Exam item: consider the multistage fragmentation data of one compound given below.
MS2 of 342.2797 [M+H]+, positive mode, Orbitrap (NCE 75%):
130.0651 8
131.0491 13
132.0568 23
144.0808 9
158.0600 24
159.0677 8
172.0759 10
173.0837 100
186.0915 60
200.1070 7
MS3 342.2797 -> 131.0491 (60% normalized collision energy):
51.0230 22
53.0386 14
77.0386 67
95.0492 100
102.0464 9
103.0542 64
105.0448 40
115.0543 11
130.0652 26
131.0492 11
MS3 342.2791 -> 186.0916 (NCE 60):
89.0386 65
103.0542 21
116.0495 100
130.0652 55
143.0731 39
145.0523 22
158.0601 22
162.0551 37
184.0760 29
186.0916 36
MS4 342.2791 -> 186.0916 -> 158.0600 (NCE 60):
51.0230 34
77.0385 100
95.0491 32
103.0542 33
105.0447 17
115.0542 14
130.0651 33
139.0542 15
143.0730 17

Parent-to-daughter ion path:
C23H36NO+ -(C11H24)-> C12H12NO+ -(C2H4)-> C10H8NO+
Q: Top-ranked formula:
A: C23H35NO
Q: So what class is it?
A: Organoheterocyclic compounds > Quinolines and derivatives > Quinolones and derivatives
Q: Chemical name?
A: Dihydroevocarpine
Q: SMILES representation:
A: CCCCCCCCCCCCCc1cc(=O)c2ccccc2n1C
